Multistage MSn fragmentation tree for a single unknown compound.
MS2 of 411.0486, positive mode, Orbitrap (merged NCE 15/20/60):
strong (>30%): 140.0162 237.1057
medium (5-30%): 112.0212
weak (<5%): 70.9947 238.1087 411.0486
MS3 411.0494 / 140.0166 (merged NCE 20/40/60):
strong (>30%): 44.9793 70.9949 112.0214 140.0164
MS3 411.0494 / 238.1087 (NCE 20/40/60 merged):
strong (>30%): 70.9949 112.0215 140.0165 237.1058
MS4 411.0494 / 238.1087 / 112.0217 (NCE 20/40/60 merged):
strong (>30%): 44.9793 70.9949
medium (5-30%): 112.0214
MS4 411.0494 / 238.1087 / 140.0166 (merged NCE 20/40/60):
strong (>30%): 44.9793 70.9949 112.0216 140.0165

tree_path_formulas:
C16H20BrN4O2S+, minus C10H14BrN3O gives C6H6NOS+
{"adduct": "[M+H]+", "formula": "C16H19BrN4O2S", "smiles": "Cc1nc(C)c(C(=O)N2CCCC(COc3ncc(Br)cn3)C2)s1"}
